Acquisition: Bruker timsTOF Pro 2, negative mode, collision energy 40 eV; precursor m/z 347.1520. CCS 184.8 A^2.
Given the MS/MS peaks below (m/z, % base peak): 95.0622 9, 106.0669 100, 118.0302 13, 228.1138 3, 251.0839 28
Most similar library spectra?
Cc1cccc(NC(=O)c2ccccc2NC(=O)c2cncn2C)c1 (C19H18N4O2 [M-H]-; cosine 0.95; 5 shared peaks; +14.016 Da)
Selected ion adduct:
[M-H]-
Which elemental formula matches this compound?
C20H20N4O2
Peak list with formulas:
251.0839 C15H11N2O2-, 118.0302 C7H4NO-, 106.0669 C7H8N-, 95.0622 C5H7N2-
IHD?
13
Functional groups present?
amide, benzene ring, pyrazole
Suggested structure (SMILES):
Cc1cccc(NC(=O)c2ccccc2NC(=O)c2cc(C)nn2C)c1
